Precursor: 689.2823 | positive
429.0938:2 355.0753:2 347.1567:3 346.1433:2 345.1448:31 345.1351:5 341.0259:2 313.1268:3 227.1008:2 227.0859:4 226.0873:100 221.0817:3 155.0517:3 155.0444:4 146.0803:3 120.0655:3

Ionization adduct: [2M+H]+. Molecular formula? C18H20N2O5. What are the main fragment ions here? 345.1448 C18H21N2O5+; 226.0873 C14H12NO2+; 155.0444 C6H7N2O3+. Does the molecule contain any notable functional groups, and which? carboxylic acid, amide, methoxy, benzene ring. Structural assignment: COCC(NC(=O)CCNC(=O)c1ccc2ccccc2c1)C(=O)O. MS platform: Bruker timsTOF Pro 2. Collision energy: 40 eV. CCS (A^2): 238.2.
